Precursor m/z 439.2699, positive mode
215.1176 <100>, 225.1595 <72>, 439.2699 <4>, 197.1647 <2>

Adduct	[M+H]+
Neutral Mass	438.2631
Candidate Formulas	C25H34N4O3 (-1.1 ppm), C20H34F4N4O2 (+1.9 ppm), C18H40ClN6O2P (-2.9 ppm), C15H35ClF4N8 (+3.9 ppm), C23H33F3N4O (+4.5 ppm); 35 CHNOPSFCl formulas within 5 ppm
Formula	C25H34N4O3
Name	4-(4-BUTYLPIPERAZINE-1-CARBONYL)-1-(1-CYCLOPROPANECARBONYL-2,3-DIHYDRO-1H-INDOL-5-YL)PYRROLIDIN-2-ONE
Smiles	O=C1CC(C(=O)N2CCN(CCCC)CC2)CN1c1ccc2c(c1)CCN2C(=O)C1CC1
Instrument	Orbitrap ID-X
Collision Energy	NCE 30%
